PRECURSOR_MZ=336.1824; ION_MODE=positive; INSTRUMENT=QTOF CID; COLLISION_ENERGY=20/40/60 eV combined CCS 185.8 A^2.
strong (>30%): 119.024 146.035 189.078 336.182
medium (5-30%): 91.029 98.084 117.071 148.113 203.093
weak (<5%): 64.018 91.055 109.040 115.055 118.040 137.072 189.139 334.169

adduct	[M+H]+
precursor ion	C19H22N5O+
diagnostic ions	91.055 = benzyl/tropylium
formula	C19H21N5O
name	2-benzyl-4-methyl-1-{[1,2,4]triazolo[4,3-a]pyridine-6-carbonyl}piperazine
smiles	CN1CCN(C(=O)c2ccc3nncn3c2)C(Cc2ccccc2)C1
